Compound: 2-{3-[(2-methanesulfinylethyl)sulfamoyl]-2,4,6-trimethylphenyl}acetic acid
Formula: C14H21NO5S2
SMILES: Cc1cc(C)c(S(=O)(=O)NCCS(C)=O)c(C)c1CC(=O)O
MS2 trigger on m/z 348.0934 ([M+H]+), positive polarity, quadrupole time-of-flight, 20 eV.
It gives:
348.0938 3
302.0884 5
284.0960 5
268.1375 6
250.1266 3
241.0544 2
238.0906 5
225.0587 7
205.0977 3
204.1389 14
179.0533 3
177.0916 33
169.9948 100
159.0811 4
149.0967 4
135.0811 2
133.1018 23
108.0483 15
90.0378 5
CCS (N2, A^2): 170.1
